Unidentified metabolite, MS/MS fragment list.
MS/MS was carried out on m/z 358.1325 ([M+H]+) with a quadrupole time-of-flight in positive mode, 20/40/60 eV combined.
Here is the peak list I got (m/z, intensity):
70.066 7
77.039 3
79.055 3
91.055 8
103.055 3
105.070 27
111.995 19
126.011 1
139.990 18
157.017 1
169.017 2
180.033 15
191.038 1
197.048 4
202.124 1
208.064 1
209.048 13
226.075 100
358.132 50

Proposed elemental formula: C19H20ClN3O2
Canonical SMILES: O=C(NC1CCN(C(=O)CCc2ccccc2)C1)c1ccc(Cl)cn1
